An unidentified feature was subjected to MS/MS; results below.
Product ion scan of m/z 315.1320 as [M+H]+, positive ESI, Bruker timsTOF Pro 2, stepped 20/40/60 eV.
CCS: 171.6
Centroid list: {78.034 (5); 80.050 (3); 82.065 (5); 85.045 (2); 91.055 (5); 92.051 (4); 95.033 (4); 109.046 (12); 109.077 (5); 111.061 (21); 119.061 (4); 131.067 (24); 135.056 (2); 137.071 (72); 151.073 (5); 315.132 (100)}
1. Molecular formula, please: C15H17F3N2O2
2. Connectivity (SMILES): O=C(C1CCCC(C(F)(F)F)C1)N1CCOc2ncccc21
